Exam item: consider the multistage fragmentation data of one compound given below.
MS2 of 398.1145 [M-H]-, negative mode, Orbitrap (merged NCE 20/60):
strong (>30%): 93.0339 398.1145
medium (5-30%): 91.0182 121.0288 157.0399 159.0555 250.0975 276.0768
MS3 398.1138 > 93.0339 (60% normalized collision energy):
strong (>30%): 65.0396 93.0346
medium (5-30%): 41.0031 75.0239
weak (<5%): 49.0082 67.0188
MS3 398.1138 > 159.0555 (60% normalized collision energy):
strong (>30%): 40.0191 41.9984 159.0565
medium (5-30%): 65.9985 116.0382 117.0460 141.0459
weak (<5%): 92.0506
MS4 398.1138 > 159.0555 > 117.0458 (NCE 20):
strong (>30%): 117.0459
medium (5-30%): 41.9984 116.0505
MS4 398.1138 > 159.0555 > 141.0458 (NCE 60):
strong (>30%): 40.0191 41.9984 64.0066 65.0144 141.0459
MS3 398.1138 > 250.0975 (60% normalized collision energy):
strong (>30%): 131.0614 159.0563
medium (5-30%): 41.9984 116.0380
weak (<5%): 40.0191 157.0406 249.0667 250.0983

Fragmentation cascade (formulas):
C23H16N3O4- -(C17H11N3O3)-> C6H5O-
C23H16N3O4- -(C14H9NO3)-> C9H7N2O- -(C2H2O)-> C7H5N2-
C23H16N3O4- -(C14H9NO3)-> C9H7N2O- -(H2O)-> C9H5N2-
C23H16N3O4- -(C8H4O3)-> C15H12N3O-
{"formula": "C23H17N3O4", "smiles": "Cc1nc2ccccc2c(=O)n1-c1cccc(NC(=O)c2ccc3c(c2)OCO3)c1"}
